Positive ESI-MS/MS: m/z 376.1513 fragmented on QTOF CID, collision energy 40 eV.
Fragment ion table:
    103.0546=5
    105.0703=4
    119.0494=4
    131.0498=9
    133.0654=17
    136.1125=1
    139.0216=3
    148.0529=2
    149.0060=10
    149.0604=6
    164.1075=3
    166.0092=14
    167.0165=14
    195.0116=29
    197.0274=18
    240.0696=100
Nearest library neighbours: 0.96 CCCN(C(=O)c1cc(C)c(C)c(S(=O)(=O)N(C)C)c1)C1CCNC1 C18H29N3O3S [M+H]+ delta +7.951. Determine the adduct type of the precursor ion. [M+H]+. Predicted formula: C16H23F2N3O3S. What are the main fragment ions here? 240.0696 C11H14NO3S+; 197.0274 C9H9O3S+; 195.0116 C9H7O3S+. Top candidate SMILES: c1(C(=O)N2CCNCC2C(F)F)cc(C)c(C)c(S(=O)(=O)N(C)C)c1.
